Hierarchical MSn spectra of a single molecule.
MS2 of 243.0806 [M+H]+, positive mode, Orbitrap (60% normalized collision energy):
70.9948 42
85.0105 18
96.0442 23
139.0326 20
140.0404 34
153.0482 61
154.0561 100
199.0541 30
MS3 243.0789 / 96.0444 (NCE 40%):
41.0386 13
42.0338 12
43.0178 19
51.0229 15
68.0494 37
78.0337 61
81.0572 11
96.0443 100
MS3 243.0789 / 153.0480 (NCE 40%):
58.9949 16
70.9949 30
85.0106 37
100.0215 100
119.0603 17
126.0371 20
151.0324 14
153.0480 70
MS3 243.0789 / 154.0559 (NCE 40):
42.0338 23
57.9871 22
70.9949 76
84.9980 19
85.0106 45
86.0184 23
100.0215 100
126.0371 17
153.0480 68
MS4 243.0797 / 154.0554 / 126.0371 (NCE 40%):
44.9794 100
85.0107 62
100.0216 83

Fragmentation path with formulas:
C10H15N2O3S+, minus C3H6O3 gives C7H9N2S+
C10H15N2O3S+, minus C3H5O3 gives C7H10N2S+, minus CH2N gives C6H8NS+
Suggest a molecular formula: C10H14N2O3S
Q: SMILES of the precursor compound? Cc1nc(N2CCOCC2)sc1CC(=O)O
